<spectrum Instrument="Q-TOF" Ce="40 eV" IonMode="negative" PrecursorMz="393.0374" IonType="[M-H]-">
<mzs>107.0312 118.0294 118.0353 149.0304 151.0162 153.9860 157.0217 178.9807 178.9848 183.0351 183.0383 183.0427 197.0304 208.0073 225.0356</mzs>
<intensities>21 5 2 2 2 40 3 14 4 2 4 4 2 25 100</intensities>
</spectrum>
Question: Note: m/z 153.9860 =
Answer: C7H2ClFN-
Question: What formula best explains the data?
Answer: C17H10ClF3N4O2
Question: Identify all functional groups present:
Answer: aniline nitrogen, nitrile, benzene ring, aryl fluoride, aryl chloride
Question: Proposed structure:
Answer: N#Cc1c(F)ccc(CNc2nnc(-c3cccc(OC(F)F)c3)o2)c1Cl
